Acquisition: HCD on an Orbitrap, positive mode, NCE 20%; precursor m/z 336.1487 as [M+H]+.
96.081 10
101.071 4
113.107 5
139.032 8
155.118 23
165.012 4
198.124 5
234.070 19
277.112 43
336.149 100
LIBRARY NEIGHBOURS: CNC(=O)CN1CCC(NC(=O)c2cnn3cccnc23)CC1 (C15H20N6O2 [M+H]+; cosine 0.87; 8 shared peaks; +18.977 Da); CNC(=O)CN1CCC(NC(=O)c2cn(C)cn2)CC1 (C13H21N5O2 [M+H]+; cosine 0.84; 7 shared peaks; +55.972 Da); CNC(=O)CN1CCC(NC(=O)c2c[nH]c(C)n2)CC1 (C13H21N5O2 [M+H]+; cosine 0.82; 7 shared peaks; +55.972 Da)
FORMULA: C15H21N5O2S
FRAGMENTS: 277.112 C13H17N4OS+, 234.070 C11H12N3OS+, 155.118 C8H15N2O+
SMILES: CNC(=O)CN1CCC(NC(=O)c2sc3nccn3c2C)CC1
